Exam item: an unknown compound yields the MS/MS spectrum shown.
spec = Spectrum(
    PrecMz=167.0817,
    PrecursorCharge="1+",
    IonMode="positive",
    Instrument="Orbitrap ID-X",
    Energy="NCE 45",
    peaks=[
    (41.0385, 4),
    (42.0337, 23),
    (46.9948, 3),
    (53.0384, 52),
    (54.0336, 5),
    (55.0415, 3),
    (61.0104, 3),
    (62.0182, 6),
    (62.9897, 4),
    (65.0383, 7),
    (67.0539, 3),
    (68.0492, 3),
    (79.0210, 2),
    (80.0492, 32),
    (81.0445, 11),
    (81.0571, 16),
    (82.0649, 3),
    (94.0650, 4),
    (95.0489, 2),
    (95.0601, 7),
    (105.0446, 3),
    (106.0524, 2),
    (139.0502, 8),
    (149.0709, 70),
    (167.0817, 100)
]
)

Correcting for [M+H]+, the parent compound comes out at 167.0817 - 1.0073 = 166.0744 Da.
Just C8H10N2O2 matches inside 5 ppm; mass error +1.2 ppm, RDBE 5.
Fragment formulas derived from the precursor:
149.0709 C8H9N2O+, loss of water (H2O)
139.0502 C6H7N2O2+, loss of ethylene (C2H4)
105.0446 C6H5N2+, loss of C2H6O2
95.0601 C5H7N2+, loss of C3H4O2
81.0445 C4H5N2+, loss of C4H6O2
41.0385 C3H5+, loss of C5H6N2O2
Substructures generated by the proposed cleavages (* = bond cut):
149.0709 *C(=O)c1cc(C2CC2)n(C)n1
139.0502 *C(*)c1cc(C(=O)O)nn1C
105.0446 *c1cc(C2CC2)n(*)n1
81.0445 *c1cc(*)n(C)n1
Record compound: 5-cyclopropyl-1-methyl-1h-pyrazole-3-carboxylic acid [C8H10N2O2] Cn1nc(C(=O)O)cc1C1CC1
